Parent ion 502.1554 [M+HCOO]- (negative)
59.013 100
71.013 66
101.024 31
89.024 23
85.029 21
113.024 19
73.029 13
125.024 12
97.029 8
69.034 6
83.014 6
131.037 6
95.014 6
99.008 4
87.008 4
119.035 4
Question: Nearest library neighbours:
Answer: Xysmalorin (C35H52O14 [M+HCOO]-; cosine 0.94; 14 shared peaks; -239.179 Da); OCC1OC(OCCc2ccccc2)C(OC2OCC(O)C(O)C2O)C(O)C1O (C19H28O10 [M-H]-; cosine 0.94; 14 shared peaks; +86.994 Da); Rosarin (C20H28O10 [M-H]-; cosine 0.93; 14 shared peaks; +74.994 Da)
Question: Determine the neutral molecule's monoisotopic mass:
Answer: 457.1584
Question: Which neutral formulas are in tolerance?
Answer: C21H26ClF2N3O4 (-1.7 ppm), C13H28Cl2F3N7O3 (-2.4 ppm), C20H27NO11 (-2.7 ppm), C17H27F3N3O6P (-3.8 ppm), C17H33ClF4NO2PS (-4.9 ppm); 115 CHNOPSFCl formulas within 5 ppm
Question: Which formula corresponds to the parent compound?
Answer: C20H27NO11
Question: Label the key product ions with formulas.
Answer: 125.024 C6H5O3-; 113.024 C5H5O3-; 101.024 C4H5O3-; 89.024 C3H5O3-; 85.029 C4H5O2-; 73.029 C3H5O2-; 71.013 C3H3O2-; 59.013 C2H3O2-
Question: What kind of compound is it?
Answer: Organic oxygen compounds > Organooxygen compounds > Carbohydrates and carbohydrate conjugates
Question: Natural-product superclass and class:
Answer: Amino acids and Peptides; Amino acid glycosides; Cyanogenic glycosides
Question: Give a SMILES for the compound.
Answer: OC1C(O)C(CO)OC(OCC2OC(OC(C#N)c3ccccc3)C(O)C(O)C2O)C1O
Question: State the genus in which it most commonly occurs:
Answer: Prunus
Question: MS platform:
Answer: Orbitrap ID-X
Question: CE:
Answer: NCE 60
